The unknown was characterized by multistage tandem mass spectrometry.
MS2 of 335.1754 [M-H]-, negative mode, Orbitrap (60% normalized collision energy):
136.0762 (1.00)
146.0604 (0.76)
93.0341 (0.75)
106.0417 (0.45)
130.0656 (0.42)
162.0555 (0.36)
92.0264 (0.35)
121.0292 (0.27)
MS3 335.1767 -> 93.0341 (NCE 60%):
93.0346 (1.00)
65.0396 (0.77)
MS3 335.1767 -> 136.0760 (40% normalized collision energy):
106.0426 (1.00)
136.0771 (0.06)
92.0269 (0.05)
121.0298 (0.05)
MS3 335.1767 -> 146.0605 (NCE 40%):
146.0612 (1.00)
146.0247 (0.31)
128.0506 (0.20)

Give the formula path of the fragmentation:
C21H23N2O2- -(C15H18N2O)-> C6H5O-
C21H23N2O2- -(C13H13NO)-> C8H10NO-
C21H23N2O2- -(C12H15NO)-> C9H8NO-
Formula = C21H24N2O2
Smiles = C(C(=O)N(C)Cc1cccc(OC(C)C)c1)c1c[nH]c2ccccc12
